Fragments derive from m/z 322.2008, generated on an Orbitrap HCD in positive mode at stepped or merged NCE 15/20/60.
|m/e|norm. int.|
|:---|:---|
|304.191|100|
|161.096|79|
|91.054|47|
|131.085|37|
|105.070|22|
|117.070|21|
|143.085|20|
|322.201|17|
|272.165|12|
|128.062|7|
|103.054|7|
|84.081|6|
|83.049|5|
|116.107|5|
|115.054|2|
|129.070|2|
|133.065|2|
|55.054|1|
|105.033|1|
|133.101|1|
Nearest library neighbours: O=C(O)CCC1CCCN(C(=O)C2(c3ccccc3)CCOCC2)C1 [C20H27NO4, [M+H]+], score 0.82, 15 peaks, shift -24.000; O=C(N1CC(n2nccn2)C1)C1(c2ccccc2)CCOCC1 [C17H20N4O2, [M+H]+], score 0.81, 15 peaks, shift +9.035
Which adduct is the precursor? [M+H]+
Anyone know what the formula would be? C18H27NO4
Top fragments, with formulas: 304.191 C18H26NO3+, 272.165 C17H22NO2+, 161.096 C11H13O+, 143.085 C11H11+, 131.085 C10H11+, 117.070 C9H9+, 105.070 C8H9+, 91.054 C7H7+
Best-matching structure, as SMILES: O(C)CCC(C)(O)CNC(=O)C1(c2ccccc2)CCOCC1
Name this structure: N-(2-hydroxy-4-methoxy-2-methylbutyl)-4-phenyloxane-4-carboxamide
